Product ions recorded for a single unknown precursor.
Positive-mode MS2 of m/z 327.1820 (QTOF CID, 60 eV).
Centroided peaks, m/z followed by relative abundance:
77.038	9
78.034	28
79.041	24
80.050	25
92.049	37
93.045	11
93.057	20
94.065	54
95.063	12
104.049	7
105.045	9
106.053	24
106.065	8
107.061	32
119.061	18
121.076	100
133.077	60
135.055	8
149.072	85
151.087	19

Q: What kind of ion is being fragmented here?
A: [M+H]+
Q: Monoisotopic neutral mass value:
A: 326.1743
Q: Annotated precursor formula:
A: C18H23N4O2+
Q: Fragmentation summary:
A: 149.072 C8H9N2O+; 133.077 C8H9N2+; 121.076 C7H9N2+; 107.061 C6H7N2+; 94.065 C6H8N+; 92.049 C6H6N+; 80.050 C5H6N+; 78.034 C5H4N+
Q: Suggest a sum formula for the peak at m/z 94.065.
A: C6H8N+
Q: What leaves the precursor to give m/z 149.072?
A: C10H14N2O
Q: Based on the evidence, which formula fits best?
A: C18H22N4O2
Q: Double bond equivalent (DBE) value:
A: 10
Q: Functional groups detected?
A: amide; aniline nitrogen; pyridine; pyrrolidine
Q: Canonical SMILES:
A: CN(C)c1ccncc1C(=O)N1CCC(OCc2ccncc2)C1
Q: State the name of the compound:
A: N,N-dimethyl-3-{3-[(pyridin-4-yl)methoxy]pyrrolidine-1-carbonyl}pyridin-4-amine
